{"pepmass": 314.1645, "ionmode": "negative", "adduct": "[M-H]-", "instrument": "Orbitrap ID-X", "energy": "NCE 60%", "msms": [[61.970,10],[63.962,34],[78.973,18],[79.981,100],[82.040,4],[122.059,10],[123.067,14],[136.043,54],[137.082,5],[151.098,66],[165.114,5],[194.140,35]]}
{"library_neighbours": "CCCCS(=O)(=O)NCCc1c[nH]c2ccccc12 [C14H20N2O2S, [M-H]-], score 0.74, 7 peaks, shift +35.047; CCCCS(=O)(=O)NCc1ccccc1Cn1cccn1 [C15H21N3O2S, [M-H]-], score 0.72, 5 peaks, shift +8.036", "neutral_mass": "315.1729", "candidate_formulas": "C15H26ClN3O2 (+1.3 ppm), C13H25N5O2S (-3.6 ppm), C10H27Cl2N7 (+4.1 ppm); 11 CHNOPSFCl formulas within 5 ppm", "formula": "C13H25N5O2S", "fragments": "194.140 C9H16N5-; 151.098 C7H11N4-; 136.043 C4H10NO2S-; 79.981 H2NO2S-; 63.962 O2S-", "smiles": "CCCCS(=O)(=O)NCCNc1cc(NCC)nc(C)n1"}
